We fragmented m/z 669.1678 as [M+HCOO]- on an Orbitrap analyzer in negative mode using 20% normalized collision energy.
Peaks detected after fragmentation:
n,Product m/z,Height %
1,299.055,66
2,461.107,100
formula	C28H32O16
smiles	COc1cc(O)c2c(=O)c(OC3OC(CO)C(O)C(O)C3O)c(-c3ccc(OC4OC(CO)C(O)C(O)C4O)cc3)oc2c1
name	Complanatuside
